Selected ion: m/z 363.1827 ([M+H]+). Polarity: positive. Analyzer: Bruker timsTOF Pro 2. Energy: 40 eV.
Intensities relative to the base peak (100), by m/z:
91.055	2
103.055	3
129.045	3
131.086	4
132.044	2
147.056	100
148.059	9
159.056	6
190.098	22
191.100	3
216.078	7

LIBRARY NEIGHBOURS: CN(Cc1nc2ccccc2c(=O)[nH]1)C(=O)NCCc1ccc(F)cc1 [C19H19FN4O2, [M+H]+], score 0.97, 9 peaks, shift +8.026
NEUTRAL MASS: 362.1743
FORMULA: C21H22N4O2
NAME: 1-methyl-1-[(4-oxo-3,4-dihydroquinazolin-2-yl)methyl]-3-[(1-phenylcyclopropyl)methyl]urea
SMILES: CN(Cc1nc2ccccc2c(=O)[nH]1)C(=O)NCC1(c2ccccc2)CC1
